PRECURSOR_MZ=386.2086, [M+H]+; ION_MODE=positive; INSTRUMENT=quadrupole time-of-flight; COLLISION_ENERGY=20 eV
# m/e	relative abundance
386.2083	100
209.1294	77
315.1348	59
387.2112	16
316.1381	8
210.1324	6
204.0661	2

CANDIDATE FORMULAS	C21H27N3O4 (+3.0 ppm), C13H31N5O6S (+4.7 ppm), C26H27NO2 (-7.4 ppm), C11H31N9O2S2 (-7.5 ppm), C14H32FN5O2S2 (+8.3 ppm); 60 CHNOPSFCl formulas within 10 ppm
FORMULA	C21H27N3O4
FRAGMENTS	315.1348 C17H19N2O4+; 209.1294 C11H17N2O2+
NEUTRAL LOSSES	C4H9N (pyrrolidine) to 315.1348
SMILES	O=C(O)c1cccc2c1CN(C(=O)C1CCCN(C(=O)N3CCCC3)C1)CC2
